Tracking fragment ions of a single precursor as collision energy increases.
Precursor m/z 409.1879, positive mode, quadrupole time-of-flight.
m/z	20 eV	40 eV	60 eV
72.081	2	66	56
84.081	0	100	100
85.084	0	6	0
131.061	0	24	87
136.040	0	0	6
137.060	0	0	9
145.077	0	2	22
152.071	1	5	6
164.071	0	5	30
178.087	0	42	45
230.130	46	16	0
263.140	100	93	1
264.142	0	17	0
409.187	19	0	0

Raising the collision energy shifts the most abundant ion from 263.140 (C14H19N2O3+) to 84.081 (C5H10N+).
adduct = [M+H]+
formula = C22H24N4O4
smiles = CCN(CC(=O)Nc1ccc2c(c1)OCCO2)C(C)C(=O)Nc1ccc(C#N)cc1
